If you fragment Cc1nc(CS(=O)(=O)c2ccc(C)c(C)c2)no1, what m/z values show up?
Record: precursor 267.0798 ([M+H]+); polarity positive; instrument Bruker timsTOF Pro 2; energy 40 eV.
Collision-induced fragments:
91.055(0.510) <C7H7+>
98.048(0.164) <C4H6N2O+>
105.070(0.194) <C8H9+>
106.079(0.123) <C8H10+>
134.097(0.107)
145.076(0.230)
146.084(1.000)
153.038(0.313) <C8H9OS+>
